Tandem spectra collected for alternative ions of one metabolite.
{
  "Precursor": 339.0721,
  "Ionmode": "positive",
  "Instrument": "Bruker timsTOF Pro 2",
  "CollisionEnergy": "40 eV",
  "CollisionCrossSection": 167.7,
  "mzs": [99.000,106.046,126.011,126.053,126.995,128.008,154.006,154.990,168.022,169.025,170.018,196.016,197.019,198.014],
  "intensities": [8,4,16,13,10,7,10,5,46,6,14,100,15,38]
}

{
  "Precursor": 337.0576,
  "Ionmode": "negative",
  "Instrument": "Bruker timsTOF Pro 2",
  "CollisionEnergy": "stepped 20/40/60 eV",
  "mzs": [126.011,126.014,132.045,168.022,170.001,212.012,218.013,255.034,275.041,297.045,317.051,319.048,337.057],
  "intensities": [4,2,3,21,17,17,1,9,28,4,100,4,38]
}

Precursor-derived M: 338.0648 from 339.0721 as [M+H]+, 338.0649 from 337.0576 as [M-H]-.
FORMULA: C13H14ClF3N2O3
FRAGMENTS: from the [M-H]- precursor, 317.051 C13H12ClF2N2O3-, 297.045 C13H11ClFN2O3-, 275.041 C11H10ClF2N2O2-, 255.034 C11H9ClFN2O2-, 168.022 C8H7ClNO-
SMILES: CC(=O)Nc1ccc(Cl)c(C(=O)N(CCO)CC(F)(F)F)c1
NAME: 2-chloro-5-acetamido-N-(2-hydroxyethyl)-N-(2,2,2-trifluoroethyl)benzamide
